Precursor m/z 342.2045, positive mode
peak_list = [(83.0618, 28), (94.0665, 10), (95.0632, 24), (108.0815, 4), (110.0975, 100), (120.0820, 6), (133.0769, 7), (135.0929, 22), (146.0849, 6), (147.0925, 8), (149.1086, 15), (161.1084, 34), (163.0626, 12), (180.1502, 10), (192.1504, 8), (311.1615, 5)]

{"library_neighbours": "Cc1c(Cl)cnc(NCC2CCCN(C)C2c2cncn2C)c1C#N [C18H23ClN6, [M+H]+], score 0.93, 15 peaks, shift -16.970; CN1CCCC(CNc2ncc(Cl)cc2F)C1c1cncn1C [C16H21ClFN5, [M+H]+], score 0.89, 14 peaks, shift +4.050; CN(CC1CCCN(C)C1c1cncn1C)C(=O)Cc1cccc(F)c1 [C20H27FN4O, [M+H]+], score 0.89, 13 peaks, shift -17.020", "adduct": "[M+H]+", "neutral_mass": "341.1964", "candidate_formulas": "C17H23N7O (+2.4 ppm), C17H31N3S2 (+3.8 ppm), C19H29F2NS (-4.8 ppm), C11H28ClN7O3 (+8.8 ppm); 31 CHNOPSFCl formulas within 10 ppm", "formula": "C17H23N7O", "smiles": "Cc1noc2ncnc(NCC3CCCN(C)C3c3cncn3C)c12", "instrument": "Bruker timsTOF Pro 2", "collision_energy": "40 eV", "ccs": "183.0"}
